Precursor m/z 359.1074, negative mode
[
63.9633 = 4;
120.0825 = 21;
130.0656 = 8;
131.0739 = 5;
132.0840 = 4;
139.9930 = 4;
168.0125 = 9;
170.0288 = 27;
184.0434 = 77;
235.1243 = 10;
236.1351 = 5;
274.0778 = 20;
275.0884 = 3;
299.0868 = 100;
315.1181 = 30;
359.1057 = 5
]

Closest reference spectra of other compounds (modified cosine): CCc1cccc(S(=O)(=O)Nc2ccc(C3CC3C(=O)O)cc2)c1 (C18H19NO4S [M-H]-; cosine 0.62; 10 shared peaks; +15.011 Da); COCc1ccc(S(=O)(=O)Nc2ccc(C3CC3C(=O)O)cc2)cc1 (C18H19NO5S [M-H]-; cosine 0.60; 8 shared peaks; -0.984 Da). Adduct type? [M-H]-. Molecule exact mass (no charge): 360.1144. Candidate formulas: C18H20N2O4S (+0.8 ppm), C10H19ClF6N4O (-1.3 ppm), C13H15F3N6O3 (-3.0 ppm), C20H18F2O4 (-7.3 ppm); 107 CHNOPSFCl formulas within 10 ppm. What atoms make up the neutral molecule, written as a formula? C18H20N2O4S. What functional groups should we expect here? carboxylic acid; aniline nitrogen; sulfonamide; benzene ring. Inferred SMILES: CN(C)c1ccc(S(=O)(=O)Nc2ccc(C3CC3C(=O)O)cc2)cc1. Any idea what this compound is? rac-(1R,2R)-2-{4-[4-(dimethylamino)benzenesulfonamido]phenyl}cyclopropane-1-carboxylic acid. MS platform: Bruker timsTOF Pro 2. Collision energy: 40 eV. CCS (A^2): 194.8.
